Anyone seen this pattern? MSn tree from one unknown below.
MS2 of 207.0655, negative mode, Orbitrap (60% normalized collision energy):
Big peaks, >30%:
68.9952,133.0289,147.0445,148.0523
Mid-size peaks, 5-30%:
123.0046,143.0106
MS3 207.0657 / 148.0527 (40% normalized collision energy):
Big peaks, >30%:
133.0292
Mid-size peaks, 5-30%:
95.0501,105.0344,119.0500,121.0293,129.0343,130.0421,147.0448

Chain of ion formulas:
C11H11O4-, minus C2H3O2 gives C9H8O2-
- Which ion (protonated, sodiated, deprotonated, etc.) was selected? [M-H]-
- Which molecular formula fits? C11H12O4
- Inferred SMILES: COc1cccc2c1OCC(C(=O)O)C2
